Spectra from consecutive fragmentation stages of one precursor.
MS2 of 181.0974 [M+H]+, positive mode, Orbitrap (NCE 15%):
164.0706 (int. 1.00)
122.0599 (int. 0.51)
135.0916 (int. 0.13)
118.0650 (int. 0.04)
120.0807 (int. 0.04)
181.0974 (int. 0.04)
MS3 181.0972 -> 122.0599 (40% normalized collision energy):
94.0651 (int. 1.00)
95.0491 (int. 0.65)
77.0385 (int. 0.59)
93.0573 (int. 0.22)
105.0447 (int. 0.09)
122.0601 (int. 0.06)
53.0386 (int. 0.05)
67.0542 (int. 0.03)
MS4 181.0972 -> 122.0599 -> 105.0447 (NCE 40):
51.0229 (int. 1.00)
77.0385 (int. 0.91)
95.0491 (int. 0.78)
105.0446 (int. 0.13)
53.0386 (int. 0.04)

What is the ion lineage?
C9H13N2O2+ -(C2H5NO)-> C7H8NO+
1. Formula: C9H12N2O2
2. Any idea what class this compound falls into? Carboxylic acids and derivatives / Amino acids, peptides, and analogues
3. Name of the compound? 4-Amino-L-Phenylalanine
4. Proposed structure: c1cc(CC(N)C(=O)O)ccc1N
5. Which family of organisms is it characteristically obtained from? Streptomycetaceae
